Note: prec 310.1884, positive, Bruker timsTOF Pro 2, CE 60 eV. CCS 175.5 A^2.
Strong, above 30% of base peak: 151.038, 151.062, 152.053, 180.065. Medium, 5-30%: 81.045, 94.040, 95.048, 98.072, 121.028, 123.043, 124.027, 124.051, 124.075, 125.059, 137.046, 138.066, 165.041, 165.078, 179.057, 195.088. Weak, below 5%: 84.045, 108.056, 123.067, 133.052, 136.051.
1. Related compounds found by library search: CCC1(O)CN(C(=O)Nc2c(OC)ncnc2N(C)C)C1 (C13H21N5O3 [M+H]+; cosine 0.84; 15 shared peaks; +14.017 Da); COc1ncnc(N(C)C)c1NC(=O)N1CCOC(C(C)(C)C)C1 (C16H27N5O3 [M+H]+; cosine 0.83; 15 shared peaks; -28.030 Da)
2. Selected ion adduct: [M+H]+
3. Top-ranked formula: C14H23N5O3
4. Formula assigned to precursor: C14H24N5O3+
5. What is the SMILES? COc1ncnc(N(C)C)c1NC(=O)N1CC(C)OC(C)C1
6. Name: N-[4-(dimethylamino)-6-methoxypyrimidin-5-yl]-2,6-dimethylmorpholine-4-carboxamide
